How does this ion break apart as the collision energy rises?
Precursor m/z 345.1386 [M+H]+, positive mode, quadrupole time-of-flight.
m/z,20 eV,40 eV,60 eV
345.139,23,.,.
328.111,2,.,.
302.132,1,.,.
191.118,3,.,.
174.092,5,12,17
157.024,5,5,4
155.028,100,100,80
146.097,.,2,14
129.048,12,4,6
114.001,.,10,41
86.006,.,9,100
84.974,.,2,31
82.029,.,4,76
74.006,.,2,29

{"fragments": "174.092 C11H12NO+, 155.028 C6H7N2OS+, 146.097 C10H12N+, 129.048 C5H9N2S+, 82.029 C4H4NO+", "formula": "C17H20N4O2S", "smiles": "CNc1snc(C)c1C(=O)NCc1cccc(N2CCCC2=O)c1"}
